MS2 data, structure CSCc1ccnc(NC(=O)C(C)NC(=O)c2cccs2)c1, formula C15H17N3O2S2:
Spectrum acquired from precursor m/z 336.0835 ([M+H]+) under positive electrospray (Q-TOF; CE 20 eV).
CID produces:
30-100%: m/z 154.0325; 155.0641
5-30%: m/z 110.9901; 182.0274; 318.0731; 336.0839
0-5%: m/z 108.0681
Ion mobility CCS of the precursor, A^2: 180.9
